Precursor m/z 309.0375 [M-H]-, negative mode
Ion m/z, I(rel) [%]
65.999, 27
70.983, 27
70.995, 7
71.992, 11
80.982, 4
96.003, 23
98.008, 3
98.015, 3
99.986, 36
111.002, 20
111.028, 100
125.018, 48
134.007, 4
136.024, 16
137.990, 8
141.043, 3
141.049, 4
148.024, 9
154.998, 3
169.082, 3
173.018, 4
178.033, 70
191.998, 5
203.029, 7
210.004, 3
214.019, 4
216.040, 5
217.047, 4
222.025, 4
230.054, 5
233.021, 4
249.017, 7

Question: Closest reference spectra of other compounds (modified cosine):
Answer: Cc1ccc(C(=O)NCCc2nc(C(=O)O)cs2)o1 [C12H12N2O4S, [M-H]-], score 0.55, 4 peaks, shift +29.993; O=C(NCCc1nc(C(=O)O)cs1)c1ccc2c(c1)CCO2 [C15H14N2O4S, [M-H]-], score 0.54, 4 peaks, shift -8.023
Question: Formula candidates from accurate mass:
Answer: C13H14N2O3S2 (+0.6 ppm), C6H11F4N4O4P (-2.0 ppm), C11H11FN6S2 (-7.4 ppm); 86 CHNOPSFCl formulas within 10 ppm
Question: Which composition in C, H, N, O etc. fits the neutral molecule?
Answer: C13H14N2O3S2
Question: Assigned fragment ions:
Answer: 125.018 C5H5N2S-, 111.028 C6H7S-, 111.002 C4H3N2S-, 99.986 C3H2NOS-, 96.003 C5H4S-
Question: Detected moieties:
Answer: carboxylic acid; amide; thiophene; thiazole
Question: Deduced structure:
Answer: Cc1cc(C(=O)NCc2nc(C(=O)O)c(C)s2)sc1C
Question: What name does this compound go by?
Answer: 2-{[(4,5-dimethylthiophen-2-yl)formamido]methyl}-5-methyl-1,3-thiazole-4-carboxylic acid
Question: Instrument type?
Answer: Bruker timsTOF Pro 2
Question: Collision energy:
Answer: 60 eV
Question: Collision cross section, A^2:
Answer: 178.2
